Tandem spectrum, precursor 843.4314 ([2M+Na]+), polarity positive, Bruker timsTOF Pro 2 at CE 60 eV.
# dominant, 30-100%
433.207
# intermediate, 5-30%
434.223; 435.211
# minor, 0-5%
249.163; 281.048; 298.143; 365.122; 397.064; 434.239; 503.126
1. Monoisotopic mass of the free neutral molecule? 410.2206
2. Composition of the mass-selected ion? C48H60N4NaO8+
3. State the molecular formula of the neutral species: C24H30N2O4
4. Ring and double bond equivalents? 11
5. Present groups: amide, methoxy, benzene ring, piperazine
6. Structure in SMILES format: COc1ccc(CCC(=O)N2CCN(C(=O)CCc3ccc(OC)cc3)CC2)cc1
